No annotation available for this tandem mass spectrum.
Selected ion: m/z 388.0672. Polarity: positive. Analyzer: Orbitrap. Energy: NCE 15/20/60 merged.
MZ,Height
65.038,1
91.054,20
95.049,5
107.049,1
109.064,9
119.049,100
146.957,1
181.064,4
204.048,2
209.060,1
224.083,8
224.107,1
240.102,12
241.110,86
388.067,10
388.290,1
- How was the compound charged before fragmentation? [M+H]+
- Proposed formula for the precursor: C19H18NO4S2+
- Which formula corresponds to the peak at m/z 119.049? C8H7O+
- What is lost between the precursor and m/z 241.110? C4H3O2S2
- what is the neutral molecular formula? C19H17NO4S2
- Total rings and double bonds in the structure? 12
- What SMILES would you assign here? COc1ccc(N(C(=O)c2ccccc2C)S(=O)(=O)c2cccs2)cc1
